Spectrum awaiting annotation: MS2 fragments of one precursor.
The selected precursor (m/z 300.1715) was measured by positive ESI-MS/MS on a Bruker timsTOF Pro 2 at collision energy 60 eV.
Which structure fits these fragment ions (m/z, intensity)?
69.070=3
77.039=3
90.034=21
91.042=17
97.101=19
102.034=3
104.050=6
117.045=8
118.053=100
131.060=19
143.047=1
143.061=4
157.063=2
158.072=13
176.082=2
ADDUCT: [M+H]+
NEUTRAL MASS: 299.1634
PRECURSOR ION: C17H22N3O2+
FRAGMENTS: 131.060 C8H7N2+, 118.053 C7H6N2+, 90.034 C6H4N+
DIAGNOSTIC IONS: 77.039 = phenyl
FORMULA: C17H21N3O2
RDBE: 9
GROUPS: amide; benzene ring
SMILES: CCC1(c2nc(-c3ccccc3NC(C)=O)no2)CCCC1
